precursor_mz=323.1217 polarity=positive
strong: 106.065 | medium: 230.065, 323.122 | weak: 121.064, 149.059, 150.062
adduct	[M+H]+
formula	C14H13F3N6
precursor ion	C14H14F3N6+
fragments	230.065 C8H7F3N5+; 106.065 C7H8N+
name	N-methyl-N-[2-(pyridin-4-yl)ethyl]-3-(trifluoromethyl)-[1,2,4]triazolo[4,3-b]pyridazin-6-amine
smiles	C(F)(F)(F)c1nnc2ccc(N(C)CCc3ccncc3)nn12
instrument	Orbitrap ID-X
collision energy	merged NCE 20/30/60
